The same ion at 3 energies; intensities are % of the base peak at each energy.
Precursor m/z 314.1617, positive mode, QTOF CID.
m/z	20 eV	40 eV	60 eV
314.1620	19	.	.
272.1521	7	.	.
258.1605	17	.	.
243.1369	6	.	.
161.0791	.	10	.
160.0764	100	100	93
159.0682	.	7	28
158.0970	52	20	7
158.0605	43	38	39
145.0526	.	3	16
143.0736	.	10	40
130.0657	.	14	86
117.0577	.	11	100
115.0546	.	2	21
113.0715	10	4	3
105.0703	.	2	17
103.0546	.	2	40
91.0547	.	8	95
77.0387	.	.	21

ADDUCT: [M+H]+
FRAGMENTS: 159.0682 C8H7N4+, 145.0526 C7H5N4+, 113.0715 C5H9N2O+, 91.0547 C7H7+, 77.0387 C6H5+
FORMULA: C16H19N5O2
SMILES: CC(=O)N1CCN(C(=O)c2cn(-c3ccc(C)cc3)nn2)CC1
